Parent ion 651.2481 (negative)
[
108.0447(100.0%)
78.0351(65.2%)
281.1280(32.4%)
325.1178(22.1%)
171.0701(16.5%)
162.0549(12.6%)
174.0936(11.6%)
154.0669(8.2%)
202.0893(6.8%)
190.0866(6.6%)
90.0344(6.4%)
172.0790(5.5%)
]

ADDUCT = [2M-H]-
FORMULA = C18H18N2O4
SMILES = O=C(O)c1ccc(C(=O)N2CCC(OCc3ccncc3)C2)cc1
INSTRUMENT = Bruker timsTOF Pro 2
COLLISION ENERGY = 60 eV
CCS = 251.6
